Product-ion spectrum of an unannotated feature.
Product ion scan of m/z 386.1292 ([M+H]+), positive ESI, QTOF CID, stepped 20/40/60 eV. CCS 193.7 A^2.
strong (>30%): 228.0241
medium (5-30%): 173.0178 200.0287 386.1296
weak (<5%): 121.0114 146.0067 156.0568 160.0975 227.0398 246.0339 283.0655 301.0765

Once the [M+H]+ adduct is accounted for, M = 386.1292 - 1.0073 = 385.1219 Da.
formula_candidates=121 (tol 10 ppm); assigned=C18H19N5O3S; error=+2.8 ppm; rdbe=12
Peak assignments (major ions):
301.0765 C14H13N4O2S+, loss of C4H7NO
228.0241 C11H6N3OS+, loss of C7H14N2O2
200.0287 C10H6N3S+, loss of C8H14N2O3
Fragments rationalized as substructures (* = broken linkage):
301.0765 *OC1CN(C(=O)c2cnn3c(-c4cccs4)ccnc23)C1
228.0241 *C(=O)c1cnn2c(-c3cccs3)ccnc12
200.0287 *c1cnn2c(-c3cccs3)ccnc12
Output: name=1-[7-(thiophen-2-yl)pyrazolo[1,5-a]pyrimidine-3-carbonyl]azetidin-3-yl N-(propan-2-yl)carbamate; formula=C18H19N5O3S; smiles=CC(C)NC(=O)OC1CN(C(=O)c2cnn3c(-c4cccs4)ccnc23)C1
